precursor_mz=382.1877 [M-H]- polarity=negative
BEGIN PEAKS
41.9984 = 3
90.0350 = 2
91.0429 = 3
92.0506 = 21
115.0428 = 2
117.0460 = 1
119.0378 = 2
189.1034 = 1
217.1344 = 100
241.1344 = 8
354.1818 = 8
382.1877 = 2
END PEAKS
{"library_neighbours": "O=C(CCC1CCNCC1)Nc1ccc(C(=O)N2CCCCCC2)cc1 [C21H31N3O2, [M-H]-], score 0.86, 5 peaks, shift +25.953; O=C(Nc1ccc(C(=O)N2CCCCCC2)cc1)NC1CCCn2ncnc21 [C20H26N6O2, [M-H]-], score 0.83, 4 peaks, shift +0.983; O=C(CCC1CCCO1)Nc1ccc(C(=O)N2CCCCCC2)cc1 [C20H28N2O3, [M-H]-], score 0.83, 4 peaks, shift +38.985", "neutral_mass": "383.1957", "formula": "C20H25N5O3", "smiles": "O=C(Nc1ccc(C(=O)N2CCCCCC2)cc1)c1cn(C2CCOC2)nn1", "name": "N-[4-(azepane-1-carbonyl)phenyl]-1-(oxolan-3-yl)-1H-1,2,3-triazole-4-carboxamide", "instrument": "Orbitrap ID-X, MSn scans merged into one pseudo-MS2", "collision_energy": "merged NCE 15/20/40/60"}
